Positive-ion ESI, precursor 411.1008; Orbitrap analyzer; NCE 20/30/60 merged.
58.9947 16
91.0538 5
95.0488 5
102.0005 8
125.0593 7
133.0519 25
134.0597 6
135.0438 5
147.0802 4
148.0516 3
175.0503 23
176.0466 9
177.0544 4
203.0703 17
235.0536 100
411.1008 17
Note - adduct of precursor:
[M+H]+
Empirical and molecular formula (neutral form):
C21H18N2O5S
Assigned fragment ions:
235.0536 C11H11N2O2S+, 203.0703 C12H11O3+, 176.0466 C10H8O3+, 175.0503 C9H7N2O2+, 58.9947 C2H3S+
Translate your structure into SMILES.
COc1cccc(-c2nnc(SCCOc3ccc4c(C)cc(=O)oc4c3)o2)c1
